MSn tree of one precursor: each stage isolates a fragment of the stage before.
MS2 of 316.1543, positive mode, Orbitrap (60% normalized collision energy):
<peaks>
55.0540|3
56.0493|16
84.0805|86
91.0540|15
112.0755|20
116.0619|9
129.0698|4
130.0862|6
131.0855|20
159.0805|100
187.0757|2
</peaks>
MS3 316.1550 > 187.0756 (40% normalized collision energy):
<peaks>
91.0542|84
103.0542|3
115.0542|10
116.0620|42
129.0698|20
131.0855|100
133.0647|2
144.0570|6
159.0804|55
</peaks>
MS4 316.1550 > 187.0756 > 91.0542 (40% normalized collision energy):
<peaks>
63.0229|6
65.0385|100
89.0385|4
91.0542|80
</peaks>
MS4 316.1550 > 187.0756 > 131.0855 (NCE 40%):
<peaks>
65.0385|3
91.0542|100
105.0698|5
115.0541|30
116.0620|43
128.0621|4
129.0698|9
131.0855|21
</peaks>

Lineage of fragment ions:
C18H22NO4+ -(C6H11NO2)-> C12H11O2+ -(C2O2)-> C10H11+
Adduct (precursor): [M+H]+. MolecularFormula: C18H21NO4. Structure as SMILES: Cc1ccc2c(CC(=O)N3CCCC(C(=O)O)C3)coc2c1C.
